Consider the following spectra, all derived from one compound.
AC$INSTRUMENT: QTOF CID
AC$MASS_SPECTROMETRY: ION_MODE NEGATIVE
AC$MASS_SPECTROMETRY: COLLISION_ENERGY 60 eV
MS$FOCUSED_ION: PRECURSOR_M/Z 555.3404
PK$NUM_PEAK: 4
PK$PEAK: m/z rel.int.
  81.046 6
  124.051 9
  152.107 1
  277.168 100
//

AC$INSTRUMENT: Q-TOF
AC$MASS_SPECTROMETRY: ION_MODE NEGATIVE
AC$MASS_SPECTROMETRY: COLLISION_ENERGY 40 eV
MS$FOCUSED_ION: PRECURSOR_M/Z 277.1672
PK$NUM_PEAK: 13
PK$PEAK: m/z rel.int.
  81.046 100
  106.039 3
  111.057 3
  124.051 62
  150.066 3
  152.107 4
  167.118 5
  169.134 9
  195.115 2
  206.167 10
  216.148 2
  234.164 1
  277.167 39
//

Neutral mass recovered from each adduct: 278.1738 from 555.3404 as [2M-H]-, 278.1745 from 277.1672 as [M-H]-.
FORMULA: C14H22N4O2
FRAGMENTS: from the [2M-H]- precursor, 277.168 C14H21N4O2-, 124.051 C5H6N3O-, 81.046 C4H5N2-
NAME: N-[(2S,3R)-2-tert-butyl-6-oxopiperidin-3-yl]-4-methyl-1H-pyrazole-3-carboxamide
SMILES: Cc1c[nH]nc1C(=O)NC1CCC(=O)NC1C(C)(C)C
